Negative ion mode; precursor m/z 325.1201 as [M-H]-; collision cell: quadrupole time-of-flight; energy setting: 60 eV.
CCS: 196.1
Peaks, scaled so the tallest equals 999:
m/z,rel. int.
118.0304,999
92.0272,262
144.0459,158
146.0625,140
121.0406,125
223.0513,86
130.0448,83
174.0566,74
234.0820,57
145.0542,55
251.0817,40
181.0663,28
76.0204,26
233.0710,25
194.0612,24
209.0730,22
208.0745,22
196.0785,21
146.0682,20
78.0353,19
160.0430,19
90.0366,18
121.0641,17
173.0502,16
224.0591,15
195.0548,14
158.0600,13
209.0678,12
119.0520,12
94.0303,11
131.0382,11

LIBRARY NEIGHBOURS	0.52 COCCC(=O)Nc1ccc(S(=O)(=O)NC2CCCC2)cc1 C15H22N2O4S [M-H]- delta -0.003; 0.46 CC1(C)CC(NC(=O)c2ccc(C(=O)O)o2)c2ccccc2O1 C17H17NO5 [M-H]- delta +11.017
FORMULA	C18H18N2O4
FRAGMENTS	144.0459 C9H6NO-; 118.0304 C7H4NO-; 92.0272 C6H4O-
SMILES	CCOc1ccc(C2(NC(=O)c3ccc(C(=O)O)cn3)CC2)cc1
